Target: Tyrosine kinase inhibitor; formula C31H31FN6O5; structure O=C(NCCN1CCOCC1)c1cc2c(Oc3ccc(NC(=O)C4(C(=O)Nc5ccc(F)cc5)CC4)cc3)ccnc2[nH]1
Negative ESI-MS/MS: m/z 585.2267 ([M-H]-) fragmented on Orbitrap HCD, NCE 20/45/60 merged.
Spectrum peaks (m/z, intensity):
m/z (Th) = 110.041 132.033 134.025 175.064 178.067 224.082 250.061 292.108 380.171 406.150 448.198 585.225
I(rel) = 21 24 12 10 14 35 40 47 12 41 20 100
